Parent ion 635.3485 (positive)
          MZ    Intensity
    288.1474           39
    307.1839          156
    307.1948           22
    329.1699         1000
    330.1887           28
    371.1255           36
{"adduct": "[2M+Na]+", "formula": "C14H22N6O2", "precursor_ion": "C28H44N12NaO4+", "fragments": "329.1699 C14H22N6NaO2+", "instrument": "Bruker timsTOF Pro 2", "collision_energy": "20 eV", "ccs": "288.5"}
